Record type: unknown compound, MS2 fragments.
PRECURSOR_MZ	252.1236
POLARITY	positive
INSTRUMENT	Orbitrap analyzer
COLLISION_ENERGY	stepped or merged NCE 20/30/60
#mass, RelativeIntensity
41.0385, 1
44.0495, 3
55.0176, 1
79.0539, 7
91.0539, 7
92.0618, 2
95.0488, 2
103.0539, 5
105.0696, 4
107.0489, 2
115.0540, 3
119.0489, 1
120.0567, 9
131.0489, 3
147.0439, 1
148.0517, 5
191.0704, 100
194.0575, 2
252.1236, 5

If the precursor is [M+H]+, then M = 252.1236 - 1.0073 = 251.1163 Da.
Of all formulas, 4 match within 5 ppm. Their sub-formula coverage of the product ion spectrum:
C13H17NO4 +2.3 ppm, 100%
C10H18FNO5 -2.3 ppm, 67%
C11H19F2NOS +3.1 ppm, 74%
m/z 148.0517 cannot arise from C11H19F2NOS, but from C13H17NO4 it is readily C9H8O2+.
Top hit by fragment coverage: C13H17NO4 [+2.3 ppm, RDBE 6]
With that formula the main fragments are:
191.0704 C11H11O3+, loss of C2H7NO
148.0517 C9H8O2+, loss of C4H10NO2
120.0567 C8H8O+, loss of C5H10NO3
105.0696 C8H9+, loss of C5H9NO4
103.0539 C8H7+, loss of C5H11NO4
91.0539 C7H7+, loss of C6H11NO4; benzyl/tropylium
79.0539 C6H7+, loss of C7H11NO4
Each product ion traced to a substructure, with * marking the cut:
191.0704 *C(=O)c1cc(CC=C)cc(OC)c1O
148.0517 *Oc1cc(CC=C)cc(*)c1O
The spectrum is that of Alibendol, C13H17NO4, SMILES C=CCc1cc(OC)c(O)c(C(=O)NCCO)c1.
Chemical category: Benzene and substituted derivatives / Benzoic acids and derivatives
